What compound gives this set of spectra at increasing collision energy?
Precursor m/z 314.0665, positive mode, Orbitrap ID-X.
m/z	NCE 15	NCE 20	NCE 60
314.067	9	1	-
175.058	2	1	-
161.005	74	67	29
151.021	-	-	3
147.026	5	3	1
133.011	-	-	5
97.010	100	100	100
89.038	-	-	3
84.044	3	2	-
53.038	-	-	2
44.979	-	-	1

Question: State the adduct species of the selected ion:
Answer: [M+H]+
Question: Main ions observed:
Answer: 161.005 C9H5OS+, 97.010 C5H5S+
Question: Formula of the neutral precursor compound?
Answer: C17H15NOS2
Question: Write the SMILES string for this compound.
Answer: c1cscc1CN(C(=O)c1cc2ccccc2s1)C1CC1
